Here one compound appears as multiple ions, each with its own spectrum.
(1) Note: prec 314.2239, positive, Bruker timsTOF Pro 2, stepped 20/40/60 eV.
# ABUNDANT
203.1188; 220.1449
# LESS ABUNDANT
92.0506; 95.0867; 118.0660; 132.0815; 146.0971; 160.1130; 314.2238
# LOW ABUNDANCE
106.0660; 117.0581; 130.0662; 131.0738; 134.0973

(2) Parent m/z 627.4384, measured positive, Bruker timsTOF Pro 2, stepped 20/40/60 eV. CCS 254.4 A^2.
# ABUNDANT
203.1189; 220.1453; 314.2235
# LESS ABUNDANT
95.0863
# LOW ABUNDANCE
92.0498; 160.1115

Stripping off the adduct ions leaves 313.2166 from 314.2239 as [M+H]+; 313.2156 from 627.4384 as [2M+H]+.
formula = C19H27N3O
fragments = from the [2M+H]+ precursor, 314.2235 C19H28N3O+; 220.1453 C12H18N3O+; 203.1189 C12H15N2O+; 95.0863 C7H11+
smiles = O=C(NC1CCCC12CC2)N1CCC(Cc2cccnc2)CC1
